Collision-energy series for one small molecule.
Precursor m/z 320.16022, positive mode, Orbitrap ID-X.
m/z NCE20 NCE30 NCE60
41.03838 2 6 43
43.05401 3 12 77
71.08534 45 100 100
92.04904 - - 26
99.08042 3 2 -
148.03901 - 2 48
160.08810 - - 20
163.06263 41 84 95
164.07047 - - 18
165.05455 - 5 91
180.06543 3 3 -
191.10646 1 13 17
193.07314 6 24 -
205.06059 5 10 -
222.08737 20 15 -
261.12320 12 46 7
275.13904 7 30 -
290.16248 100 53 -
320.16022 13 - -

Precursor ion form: [M+H]+
What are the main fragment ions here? 222.08737 C10H12N3O3+; 71.08534 C5H11+; 43.05401 C3H7+; 41.03838 C3H5+
Determine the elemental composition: C16H21N3O4
Structure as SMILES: CCC(CC)C(=O)Nc1nonc1-c1ccc(OC)c(OC)c1
